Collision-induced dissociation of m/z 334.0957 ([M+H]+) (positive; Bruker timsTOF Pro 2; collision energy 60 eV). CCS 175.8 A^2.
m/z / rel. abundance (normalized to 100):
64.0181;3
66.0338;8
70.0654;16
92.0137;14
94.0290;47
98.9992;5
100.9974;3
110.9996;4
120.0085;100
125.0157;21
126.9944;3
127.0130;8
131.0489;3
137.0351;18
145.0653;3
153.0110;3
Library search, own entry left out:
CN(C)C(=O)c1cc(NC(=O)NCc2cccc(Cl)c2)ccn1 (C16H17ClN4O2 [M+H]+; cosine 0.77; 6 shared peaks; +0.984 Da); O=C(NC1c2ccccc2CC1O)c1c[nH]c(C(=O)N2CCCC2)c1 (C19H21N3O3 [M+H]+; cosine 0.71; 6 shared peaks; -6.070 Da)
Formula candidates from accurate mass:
C16H16ClN3O3 (+1.2 ppm), C17H11F4N3 (-1.5 ppm), C13H20Cl2F3NO (+3.1 ppm), C13H23Cl2F2NS (-3.6 ppm), C13H16FNO8 (+7.3 ppm); 74 CHNOPSFCl formulas within 10 ppm
What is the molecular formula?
C16H16ClN3O3
Parent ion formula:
C16H17ClN3O3+
Calculate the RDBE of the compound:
10
Resolved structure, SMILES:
NC(=O)c1c[nH]c(C(=O)N2CCC(Oc3cccc(Cl)c3)C2)c1
